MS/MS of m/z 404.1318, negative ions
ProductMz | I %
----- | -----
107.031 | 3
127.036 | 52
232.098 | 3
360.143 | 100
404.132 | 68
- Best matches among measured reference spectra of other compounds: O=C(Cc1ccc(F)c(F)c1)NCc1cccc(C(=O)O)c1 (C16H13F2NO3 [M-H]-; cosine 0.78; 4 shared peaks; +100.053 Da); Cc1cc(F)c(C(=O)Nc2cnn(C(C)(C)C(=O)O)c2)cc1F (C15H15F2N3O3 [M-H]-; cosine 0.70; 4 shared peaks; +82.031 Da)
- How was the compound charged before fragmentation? [M-H]-
- Formula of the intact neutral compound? C21H21F2NO5
- Neutral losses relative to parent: CO2 (carbon dioxide) to 360.143
- Unsaturation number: 11
- Please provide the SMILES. COc1cc2c(cc1OC)C(CC(=O)O)N(C(=O)c1cc(F)c(C)cc1F)CC2
- MS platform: Bruker timsTOF Pro 2
- Collision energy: 20 eV
- Collision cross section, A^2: 196.8
